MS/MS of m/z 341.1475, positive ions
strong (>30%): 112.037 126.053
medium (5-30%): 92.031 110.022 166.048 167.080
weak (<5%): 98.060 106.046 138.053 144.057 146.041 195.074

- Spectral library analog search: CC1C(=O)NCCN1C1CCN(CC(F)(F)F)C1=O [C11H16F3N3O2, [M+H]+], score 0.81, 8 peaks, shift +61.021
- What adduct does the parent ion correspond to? [M+H]+
- What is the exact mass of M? 340.1399
- Provide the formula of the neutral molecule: C17H19F3N2O2
- Write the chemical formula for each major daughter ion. 167.080 C6H10F3N2+; 166.048 C6H7F3NO+; 138.053 C5H7F3N+; 126.053 C4H7F3N+; 112.037 C3H5F3N+; 110.022 C3H3F3N+; 106.046 C4H6F2N+; 92.031 C3H4F2N+
- functional_groups: lactam, phenol, tertiary amine, benzene ring, trifluoromethyl
- SMILES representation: O=C1C(N2CC=C(c3ccc(O)cc3)CC2)CCN1CC(F)(F)F
- MS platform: Bruker timsTOF Pro 2
- Which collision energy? 60 eV
- Collision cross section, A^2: 180.3
